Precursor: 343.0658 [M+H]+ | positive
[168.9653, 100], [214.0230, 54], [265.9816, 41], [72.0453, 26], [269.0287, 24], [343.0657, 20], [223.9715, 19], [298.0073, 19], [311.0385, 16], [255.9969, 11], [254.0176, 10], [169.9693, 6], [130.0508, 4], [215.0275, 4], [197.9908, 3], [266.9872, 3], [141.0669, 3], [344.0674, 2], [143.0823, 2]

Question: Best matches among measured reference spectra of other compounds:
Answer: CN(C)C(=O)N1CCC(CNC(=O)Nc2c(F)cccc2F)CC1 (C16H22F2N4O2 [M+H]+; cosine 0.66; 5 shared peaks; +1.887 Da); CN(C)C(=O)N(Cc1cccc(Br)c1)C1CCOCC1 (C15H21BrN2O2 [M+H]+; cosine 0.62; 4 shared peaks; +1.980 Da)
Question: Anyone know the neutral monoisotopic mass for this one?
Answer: 342.0579
Question: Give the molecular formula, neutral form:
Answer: C14H19BrN2O3
Question: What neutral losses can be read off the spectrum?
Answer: CH4O (methanol) to 311.0385; C2H7N (dimethylamine or ethylamine) to 298.0073
Question: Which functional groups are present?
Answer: ester, methoxy, urea, benzene ring, aryl bromide
Question: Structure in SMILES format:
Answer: COC(=O)CCN(Cc1cccc(Br)c1)C(=O)N(C)C
Question: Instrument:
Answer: Bruker timsTOF Pro 2
Question: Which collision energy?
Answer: 20 eV
Question: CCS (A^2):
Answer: 164.2
